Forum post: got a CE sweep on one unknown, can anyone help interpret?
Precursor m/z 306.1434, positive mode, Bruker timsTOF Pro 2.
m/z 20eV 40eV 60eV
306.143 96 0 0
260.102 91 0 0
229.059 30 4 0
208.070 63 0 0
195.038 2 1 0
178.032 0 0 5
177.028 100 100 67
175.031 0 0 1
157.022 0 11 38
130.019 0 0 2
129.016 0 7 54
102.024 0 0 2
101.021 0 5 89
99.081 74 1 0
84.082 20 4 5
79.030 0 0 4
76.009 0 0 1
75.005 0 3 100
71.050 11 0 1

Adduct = [M+H]+
Fragments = 260.102 C11H13F3N3O+; 229.059 C10H8F3N2O+; 208.070 C7H9F3N3O+; 177.028 C6H4F3N2O+; 99.081 C6H11O+; 84.082 C5H10N+; 71.050 C4H7O+
Formula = C13H18F3N3O2
Smiles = Cc1c(C(F)(F)F)n[nH]c1C(=O)N(C)C1CC(OCC)C1
